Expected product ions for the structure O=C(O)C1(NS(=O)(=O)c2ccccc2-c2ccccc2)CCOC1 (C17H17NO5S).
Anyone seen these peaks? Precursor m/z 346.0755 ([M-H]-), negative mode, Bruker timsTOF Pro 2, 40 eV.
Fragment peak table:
232.044;22 217.034;15 168.082;3 167.087;3 165.071;15
153.071;100
